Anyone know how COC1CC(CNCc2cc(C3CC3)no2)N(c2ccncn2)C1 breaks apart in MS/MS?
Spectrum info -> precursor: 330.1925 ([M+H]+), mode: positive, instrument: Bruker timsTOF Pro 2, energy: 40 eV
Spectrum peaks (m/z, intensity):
82.0658	23
94.0658	35
97.0657	21
120.0565	201
122.0609	75
132.0563	25
146.0717	28
151.0748	27
158.0722	21
160.0876	320
192.1138	999
